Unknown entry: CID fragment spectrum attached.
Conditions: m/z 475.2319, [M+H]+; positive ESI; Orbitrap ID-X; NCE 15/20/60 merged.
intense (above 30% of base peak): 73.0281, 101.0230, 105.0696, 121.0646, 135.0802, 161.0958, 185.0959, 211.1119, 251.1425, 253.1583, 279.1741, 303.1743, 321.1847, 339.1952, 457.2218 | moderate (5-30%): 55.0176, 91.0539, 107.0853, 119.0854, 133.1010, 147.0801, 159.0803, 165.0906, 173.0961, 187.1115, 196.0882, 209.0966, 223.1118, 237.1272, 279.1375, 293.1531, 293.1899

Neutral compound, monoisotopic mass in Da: 474.2254. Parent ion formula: C26H35O8+. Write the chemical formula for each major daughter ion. 339.1952 C22H27O3+, 321.1847 C22H25O2+, 253.1583 C18H21O+, 185.0959 C13H13O+, 161.0958 C11H13O+, 135.0802 C9H11O+, 121.0646 C8H9O+, 101.0230 C4H5O3+. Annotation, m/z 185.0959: C13H13O+. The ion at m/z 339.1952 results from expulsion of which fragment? C4H8O5. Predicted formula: C26H34O8. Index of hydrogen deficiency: 10. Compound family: Steroids and steroid derivatives / Pregnane steroids. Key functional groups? carboxylic acid, ester, ketone, alcohol, steroid-type tetracycle. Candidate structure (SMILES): CC1CC2C(C(O)CC3(C)C2CCC3(O)C(=O)COC(=O)CCC(=O)O)C2(C)C=CC(=O)C=C12. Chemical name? Methylprednisolone hemisuccinate.
